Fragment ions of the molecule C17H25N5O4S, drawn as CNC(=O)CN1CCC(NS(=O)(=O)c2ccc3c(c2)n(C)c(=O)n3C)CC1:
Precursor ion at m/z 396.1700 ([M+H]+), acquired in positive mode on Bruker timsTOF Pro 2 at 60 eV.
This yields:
177.0663:30 161.0719:100[C9H9N2O+] 149.0718:13[C8H9N2O+] 133.0766:23[C8H9N2+] 124.0761:3[C7H10NO+] 118.0534:9[C7H6N2+] 111.0927:4[C6H11N2+] 106.0658:3[C7H8N+] 96.0813:26[C6H10N+] 92.0500:9[C6H6N+] 84.0810:8[C5H10N+]
